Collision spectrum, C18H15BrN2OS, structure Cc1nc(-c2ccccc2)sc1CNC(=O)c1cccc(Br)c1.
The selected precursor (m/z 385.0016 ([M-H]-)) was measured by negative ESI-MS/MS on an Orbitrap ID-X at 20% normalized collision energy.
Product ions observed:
78.9184 8 Br-
126.0013 7
174.0376 11 C10H8NS-
197.9551 73 C7H5BrNO-
281.9584 17
385.0010 100 C18H14BrN2OS-
